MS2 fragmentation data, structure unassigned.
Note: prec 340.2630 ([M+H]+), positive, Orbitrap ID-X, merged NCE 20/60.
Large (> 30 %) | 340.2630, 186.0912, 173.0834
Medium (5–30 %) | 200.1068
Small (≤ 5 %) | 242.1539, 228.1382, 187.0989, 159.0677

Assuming [M+H]+, what neutral mass results? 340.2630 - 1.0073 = 339.2557 Da.
5 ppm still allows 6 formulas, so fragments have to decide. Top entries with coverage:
C13H31F2N7O -0.3 ppm, 4%
C23H33NO -1.4 ppm, 100%
C15H35ClFN5 -2.3 ppm, 60%
Consensus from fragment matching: C23H33NO (-1.4 ppm error, RDBE 8).
My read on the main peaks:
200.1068 C13H14NO+, loss of C10H20
187.0989 C12H13NO+, loss of C11H21
186.0912 C12H12NO+, loss of C11H22
173.0834 C11H11NO+, loss of C12H23
Likely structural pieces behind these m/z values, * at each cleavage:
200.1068 *CCCc1cc(=O)c2ccccc2n1C
187.0989 *CCc1cc(=O)c2ccccc2n1C
186.0912 *CCc1cc(=O)c2ccccc2n1C
173.0834 *Cc1cc(=O)c2ccccc2n1C
Final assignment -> Evocarpine, C23H33NO, CCCCC=CCCCCCCCc1cc(=O)c2ccccc2n1C
